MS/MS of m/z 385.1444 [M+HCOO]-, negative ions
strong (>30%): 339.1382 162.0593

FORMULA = C16H24N2O4S
FRAGMENTS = 339.1382 C16H23N2O4S-, 162.0593 C6H12NO2S-
SMILES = c1cccc(C(CNC(=O)N2CCS(=O)(=O)CCC2C)OC)c1
INSTRUMENT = Bruker timsTOF Pro 2
COLLISION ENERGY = 20 eV
CCS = 184.1
